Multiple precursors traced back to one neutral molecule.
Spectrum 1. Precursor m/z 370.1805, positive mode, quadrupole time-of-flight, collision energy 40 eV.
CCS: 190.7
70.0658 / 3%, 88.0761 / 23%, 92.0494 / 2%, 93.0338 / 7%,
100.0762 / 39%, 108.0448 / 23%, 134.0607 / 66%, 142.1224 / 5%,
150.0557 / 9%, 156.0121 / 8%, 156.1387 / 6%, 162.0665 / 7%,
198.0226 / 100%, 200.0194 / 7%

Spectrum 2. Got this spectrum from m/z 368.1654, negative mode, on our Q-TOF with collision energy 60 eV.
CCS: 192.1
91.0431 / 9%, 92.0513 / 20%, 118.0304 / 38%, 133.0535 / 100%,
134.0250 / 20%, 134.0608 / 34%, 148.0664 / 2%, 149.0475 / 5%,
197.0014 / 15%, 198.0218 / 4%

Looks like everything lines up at 369.1732 from 370.1805 as [M+H]+; 369.1727 from 368.1654 as [M-H]- neutral.
Which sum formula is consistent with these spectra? C17H27N3O4S
Which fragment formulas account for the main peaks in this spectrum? from the [M-H]- precursor, 197.0014 C7H5N2O3S-; 134.0608 C8H8NO-; 133.0535 C8H7NO-; 118.0304 C7H4NO-; 92.0513 C6H6N-
Structure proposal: c1cc(NC(C)=O)ccc1S(=O)(=O)NCC(C(C)C)N1CCOCC1
